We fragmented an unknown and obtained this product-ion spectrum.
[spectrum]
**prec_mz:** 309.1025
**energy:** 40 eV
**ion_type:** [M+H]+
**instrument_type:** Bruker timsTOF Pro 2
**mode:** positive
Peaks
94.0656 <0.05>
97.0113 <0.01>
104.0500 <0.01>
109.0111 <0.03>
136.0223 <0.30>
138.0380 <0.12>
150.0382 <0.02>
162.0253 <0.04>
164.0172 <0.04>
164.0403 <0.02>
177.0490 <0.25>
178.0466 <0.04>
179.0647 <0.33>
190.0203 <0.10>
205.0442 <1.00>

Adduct [M+H]+ -> M = 309.1025 - 1.0073 = 308.0952 Da
55 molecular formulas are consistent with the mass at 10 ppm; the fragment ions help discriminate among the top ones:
C13H16N4O3S +3.0 ppm, 97%
C12H18ClFN2O4 +4.3 ppm, 76%
C11H18FN2O5P +4.8 ppm, 77%
C8H17ClN8OS +5.7 ppm, 71%
Taking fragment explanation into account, C13H16N4O3S ranks highest (+3.0 ppm; RDBE 8).
Can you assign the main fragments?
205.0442 C10H9N2OS+, loss of C3H8N2O2
190.0203 C9H6N2OS+, loss of C4H11N2O2
179.0647 C9H11N2S+, loss of C4H6N2O3
177.0490 C9H9N2S+, loss of C4H8N2O3
162.0253 C8H6N2S+, loss of C5H11N2O3
The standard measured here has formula C13H16N4O3S and structure Cc1nc(-c2cc(C(=O)NCC(O)C(N)=O)n(C)c2)cs1.
